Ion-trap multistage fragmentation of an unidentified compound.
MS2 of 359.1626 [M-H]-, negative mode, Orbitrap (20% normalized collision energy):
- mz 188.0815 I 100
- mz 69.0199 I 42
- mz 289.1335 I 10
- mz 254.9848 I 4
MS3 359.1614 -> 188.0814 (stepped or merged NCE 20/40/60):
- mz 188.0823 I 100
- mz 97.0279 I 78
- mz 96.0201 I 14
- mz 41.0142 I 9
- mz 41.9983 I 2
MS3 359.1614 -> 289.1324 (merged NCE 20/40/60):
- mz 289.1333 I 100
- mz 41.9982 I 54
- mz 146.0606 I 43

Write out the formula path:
C20H19N6O- -(CH2N4)-> C19H17N2O-
formula	C20H20N6O
smiles	O=C(NCCc1c[nH]c2ccccc12)C(Cn1cnnn1)c1ccccc1
